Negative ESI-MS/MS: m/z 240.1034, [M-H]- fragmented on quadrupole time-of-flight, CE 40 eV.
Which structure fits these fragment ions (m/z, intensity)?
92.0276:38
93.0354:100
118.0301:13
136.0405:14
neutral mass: 241.1103
precursor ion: C15H14NO2-
fragments: 136.0405 C7H6NO2-; 93.0354 C6H5O-; 92.0276 C6H4O-
formula: C15H15NO2
rdbe: 9
groups: amide; phenol; benzene ring
smiles: Cc1ccc(CNC(=O)c2cccc(O)c2)cc1
